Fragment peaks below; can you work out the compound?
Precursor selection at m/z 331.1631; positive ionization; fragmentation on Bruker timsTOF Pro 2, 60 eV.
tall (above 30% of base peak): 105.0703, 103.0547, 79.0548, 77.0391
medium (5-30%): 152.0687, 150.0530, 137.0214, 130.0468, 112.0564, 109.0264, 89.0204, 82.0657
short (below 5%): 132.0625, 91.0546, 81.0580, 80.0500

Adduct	[M+H]+
Formula	C16H21F3N2O2
Groups	amide; methoxy; tertiary amine; benzene ring; pyrrolidine; trifluoromethyl
Smiles	COCc1cccc(CNC(=O)C2CN(C)CC2C(F)(F)F)c1
Name	(3S,4S)-N-{[3-(methoxymethyl)phenyl]methyl}-1-methyl-4-(trifluoromethyl)pyrrolidine-3-carboxamide
